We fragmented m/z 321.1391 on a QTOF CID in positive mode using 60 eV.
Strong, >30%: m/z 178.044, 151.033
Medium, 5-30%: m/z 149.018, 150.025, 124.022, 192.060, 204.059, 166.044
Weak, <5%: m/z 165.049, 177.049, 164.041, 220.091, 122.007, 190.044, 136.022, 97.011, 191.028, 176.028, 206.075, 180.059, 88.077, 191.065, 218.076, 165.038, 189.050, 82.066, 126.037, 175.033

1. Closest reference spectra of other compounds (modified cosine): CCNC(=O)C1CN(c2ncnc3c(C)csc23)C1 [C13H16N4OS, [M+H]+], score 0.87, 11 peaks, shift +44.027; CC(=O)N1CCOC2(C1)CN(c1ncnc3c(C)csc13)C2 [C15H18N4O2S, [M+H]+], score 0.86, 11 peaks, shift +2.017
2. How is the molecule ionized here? [M+H]+
3. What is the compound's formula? C15H20N4O2S
4. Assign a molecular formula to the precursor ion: C15H21N4O2S+
5. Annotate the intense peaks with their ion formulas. 178.044 C8H8N3S+, 151.033 C7H7N2S+, 149.018 C7H5N2S+
6. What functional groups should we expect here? lactam; methoxy; thiophene; pyrimidine
7. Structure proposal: COCCN1CCCN(c2ncnc3c(C)csc23)CC1=O
8. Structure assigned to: 1-(2-methoxyethyl)-4-{7-methylthieno[3,2-d]pyrimidin-4-yl}-1,4-diazepan-2-one
